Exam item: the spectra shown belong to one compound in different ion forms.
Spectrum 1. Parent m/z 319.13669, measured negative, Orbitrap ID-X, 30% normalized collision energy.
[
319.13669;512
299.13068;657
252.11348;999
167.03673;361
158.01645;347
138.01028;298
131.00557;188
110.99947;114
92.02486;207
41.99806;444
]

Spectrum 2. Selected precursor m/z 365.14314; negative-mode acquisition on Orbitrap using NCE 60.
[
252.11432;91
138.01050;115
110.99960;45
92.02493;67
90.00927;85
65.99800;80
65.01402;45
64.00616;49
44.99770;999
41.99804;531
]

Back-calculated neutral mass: 320.1440 from 319.13669 as [M-H]-; 320.1449 from 365.14314 as [M+HCOO]-.
Candidate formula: C16H18F2N4O
Major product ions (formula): from the [M+HCOO]- precursor, 252.11432 C15H14N3O-; 138.01050 C5HFN3O-; 90.00927 C4N3-; 65.99800 C3NO-; 41.99804 CNO-
Compound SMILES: Cc1ccccc1CC1CN(C(=O)Nc2cnn(C(F)F)c2)C1
